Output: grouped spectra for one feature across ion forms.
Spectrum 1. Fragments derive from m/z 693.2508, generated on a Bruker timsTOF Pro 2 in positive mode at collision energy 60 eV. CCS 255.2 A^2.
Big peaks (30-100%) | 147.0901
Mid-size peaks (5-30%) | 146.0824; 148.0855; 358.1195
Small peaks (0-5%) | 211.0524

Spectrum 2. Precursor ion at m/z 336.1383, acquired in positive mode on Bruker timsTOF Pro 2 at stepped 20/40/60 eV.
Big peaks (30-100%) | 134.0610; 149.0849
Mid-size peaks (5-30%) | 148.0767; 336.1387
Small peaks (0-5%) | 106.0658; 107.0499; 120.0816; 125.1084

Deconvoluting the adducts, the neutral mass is 335.1308 from 693.2508 as [2M+Na]+, 335.1310 from 336.1383 as [M+H]+.
Chemical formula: C16H21N3O3S
Annotate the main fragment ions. from the [2M+Na]+ precursor, 358.1195 C16H21N3NaO3S+, 147.0901 C7H12N2Na+
Write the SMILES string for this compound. Cc1ccc2c(c1)OCCN2S(=O)(=O)c1cn(CC(C)C)cn1
Which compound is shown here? 7-methyl-4-{[1-(2-methylpropyl)-1H-imidazol-4-yl]sulfonyl}-3,4-dihydro-2H-1,4-benzoxazine
